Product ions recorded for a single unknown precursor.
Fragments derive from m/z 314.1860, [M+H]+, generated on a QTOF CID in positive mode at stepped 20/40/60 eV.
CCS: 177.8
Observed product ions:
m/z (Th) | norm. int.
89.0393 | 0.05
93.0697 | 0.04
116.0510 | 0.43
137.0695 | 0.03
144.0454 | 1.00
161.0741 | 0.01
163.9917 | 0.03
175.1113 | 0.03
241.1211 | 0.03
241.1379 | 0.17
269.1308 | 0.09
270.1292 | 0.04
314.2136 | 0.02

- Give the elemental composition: C18H23N3O2
- Compound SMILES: CCNC(=O)C1(NC(=O)c2ccc3cc[nH]c3c2)CCCCC1
